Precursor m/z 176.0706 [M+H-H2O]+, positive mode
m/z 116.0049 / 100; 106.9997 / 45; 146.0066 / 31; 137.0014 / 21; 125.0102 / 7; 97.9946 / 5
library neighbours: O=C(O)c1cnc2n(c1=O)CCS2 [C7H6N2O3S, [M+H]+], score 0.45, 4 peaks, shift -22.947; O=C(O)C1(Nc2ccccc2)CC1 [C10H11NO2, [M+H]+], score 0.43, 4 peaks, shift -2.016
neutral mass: 193.0739
formula: C10H11NO3
precursor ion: C10H10NO2+
rdbe: 6
instrument: Orbitrap ID-X
collision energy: 15% (normalized)
